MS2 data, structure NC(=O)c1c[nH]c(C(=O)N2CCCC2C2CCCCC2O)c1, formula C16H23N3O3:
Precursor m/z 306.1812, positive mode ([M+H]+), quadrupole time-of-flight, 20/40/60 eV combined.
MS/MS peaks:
70.065 (41, C4H8N+), 79.054 (23, C6H7+), 93.070 (41, C7H9+), 94.029 (23, C5H4NO+), 135.117 (42, C10H15+), 137.035 (133, C6H5N2O2+), 152.144 (999, C10H18N+), 170.154 (118, C10H20NO+), 206.093 (47, C10H12N3O2+), 271.145 (25, C16H19N2O2+), 288.171 (487, C16H22N3O2+), 306.182 (119, C16H24N3O3+)
